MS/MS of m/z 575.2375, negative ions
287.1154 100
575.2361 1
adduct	[2M-H]-
neutral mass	288.1222
formula	C14H16N4O3
instrument	Bruker timsTOF Pro 2
collision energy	20 eV
ccs	224.1
